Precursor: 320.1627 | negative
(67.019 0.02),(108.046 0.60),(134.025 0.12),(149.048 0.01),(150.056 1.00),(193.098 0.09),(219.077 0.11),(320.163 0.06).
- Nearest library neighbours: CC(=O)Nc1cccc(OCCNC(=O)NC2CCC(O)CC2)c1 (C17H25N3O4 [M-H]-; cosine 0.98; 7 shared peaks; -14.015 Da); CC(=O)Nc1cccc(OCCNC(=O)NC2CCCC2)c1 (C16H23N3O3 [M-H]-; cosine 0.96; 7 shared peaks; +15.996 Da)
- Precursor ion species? [M-H]-
- Possible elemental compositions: C14H28NO5P (-1.7 ppm), C16H23N3O4 (+3.5 ppm), C17H24FN3S (+7.7 ppm), C12H25FN5O2P (-9.4 ppm), C13H25ClFN5O (-9.9 ppm); 28 CHNOPSFCl formulas within 10 ppm
- Formula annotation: C16H23N3O4
- Groups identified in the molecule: amide, urea, benzene ring
- Deduced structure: CC(=O)Nc1cccc(OCCNC(=O)NC2CCOCC2)c1
- Instrument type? Bruker timsTOF Pro 2
- CE: 20/40/60 eV combined
- Collision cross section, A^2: 175.4
